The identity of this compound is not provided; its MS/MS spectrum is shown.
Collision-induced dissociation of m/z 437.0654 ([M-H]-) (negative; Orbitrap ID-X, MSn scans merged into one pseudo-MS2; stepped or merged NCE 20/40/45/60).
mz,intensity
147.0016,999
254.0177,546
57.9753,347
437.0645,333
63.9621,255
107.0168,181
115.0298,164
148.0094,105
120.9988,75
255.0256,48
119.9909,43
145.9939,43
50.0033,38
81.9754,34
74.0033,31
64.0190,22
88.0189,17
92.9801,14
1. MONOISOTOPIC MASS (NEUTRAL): 438.0742
2. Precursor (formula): C19H21N2O4S3-
3. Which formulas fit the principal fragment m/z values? 254.0177 C10H10N2O2S2-; 147.0016 C7H3N2S-; 63.9621 O2S-
4. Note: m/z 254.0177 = C10H10N2O2S2-
5. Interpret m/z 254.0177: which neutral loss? C9H11O2S
6. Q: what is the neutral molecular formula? C19H22N2O4S3
7. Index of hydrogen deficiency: 10
8. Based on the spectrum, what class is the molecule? Sulfanilides
9. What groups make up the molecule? sulfone, aniline nitrogen, sulfonamide, benzene ring, thiazole
10. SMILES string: CCCS(=O)(=O)c1nc2ccc(NS(=O)(=O)Cc3cc(C)ccc3C)cc2s1
11. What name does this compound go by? 1-(2,5-DIMETHYLPHENYL)-N-[2-(PROPANE-1-SULFONYL)-1,3-BENZOTHIAZOL-6-YL]METHANESULFONAMIDE
